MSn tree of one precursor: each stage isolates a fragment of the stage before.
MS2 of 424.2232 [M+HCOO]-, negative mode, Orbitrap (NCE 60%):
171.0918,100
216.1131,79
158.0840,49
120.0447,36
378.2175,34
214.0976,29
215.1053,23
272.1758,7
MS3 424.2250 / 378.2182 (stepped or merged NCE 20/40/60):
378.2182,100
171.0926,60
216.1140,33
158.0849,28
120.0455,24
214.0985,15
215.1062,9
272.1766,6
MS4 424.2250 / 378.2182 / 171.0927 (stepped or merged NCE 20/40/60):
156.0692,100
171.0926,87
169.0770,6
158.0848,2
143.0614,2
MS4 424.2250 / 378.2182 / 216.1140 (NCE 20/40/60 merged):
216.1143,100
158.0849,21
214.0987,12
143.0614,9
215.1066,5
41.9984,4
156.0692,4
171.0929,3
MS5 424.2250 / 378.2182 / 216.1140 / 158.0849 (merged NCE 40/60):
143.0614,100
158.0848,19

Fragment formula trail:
C24H30N3O4-, minus CH2O2 gives C23H28N3O2-, minus C12H17NO2 gives C11H11N2-
C24H30N3O4-, minus CH2O2 gives C23H28N3O2-, minus C11H14O gives C12H14N3O-, minus C2H4NO gives C10H10N2-
- Which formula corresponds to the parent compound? C23H29N3O2
- Can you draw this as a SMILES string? CCCCOc1ccc(CNC(=O)CCc2ccc3nc(CC)[nH]c3c2)cc1
- What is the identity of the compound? N-[(4-BUTOXYPHENYL)METHYL]-3-(2-ETHYL-1H-1,3-BENZODIAZOL-5-YL)PROPANAMIDE
